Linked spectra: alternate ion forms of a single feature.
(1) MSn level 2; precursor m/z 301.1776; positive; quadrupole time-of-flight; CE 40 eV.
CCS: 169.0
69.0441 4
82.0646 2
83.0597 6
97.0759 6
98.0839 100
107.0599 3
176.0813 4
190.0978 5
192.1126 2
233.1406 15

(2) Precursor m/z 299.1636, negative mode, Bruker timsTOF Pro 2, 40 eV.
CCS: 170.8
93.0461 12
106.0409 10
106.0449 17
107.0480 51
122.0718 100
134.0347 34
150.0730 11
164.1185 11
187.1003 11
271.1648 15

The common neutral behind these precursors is 300.1703 from 301.1776 as [M+H]+, 300.1709 from 299.1636 as [M-H]-.
Neutral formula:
C15H20N6O
Annotate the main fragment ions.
from the [M+H]+ precursor, 233.1406 C12H17N4O+, 190.0978 C10H12N3O+, 98.0839 C5H10N2+, 97.0759 C5H9N2+, 83.0597 C4H7N2+
Putative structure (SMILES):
Cc1cc(C(=O)N2CCN(C)C(c3ncc[nH]3)C2)nc(C)n1
